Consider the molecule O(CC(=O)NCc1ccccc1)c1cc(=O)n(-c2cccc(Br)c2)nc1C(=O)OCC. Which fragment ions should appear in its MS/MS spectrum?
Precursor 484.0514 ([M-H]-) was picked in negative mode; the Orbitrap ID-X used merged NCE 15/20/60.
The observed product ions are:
strong (>30%): 65.998 [C3NO-] 78.918 [Br-] 193.960 194.955 264.960 [C10H6BrN2O2-] 304.956 [C12H6BrN2O3-] 336.982 [C13H10BrN2O4-] 382.019 [C18H13BrN3O2-] 410.014 [C19H13BrN3O3-] 438.009 [C20H13BrN3O4-]
medium (5-30%): 50.003 [C3N-] 52.019 [C3H2N-] 156.032 158.060 169.961 220.970 [C9H6BrN2-] 292.992 [C12H10BrN2O2-] 318.958 [C12H6BrN3O3-] 354.024 355.008
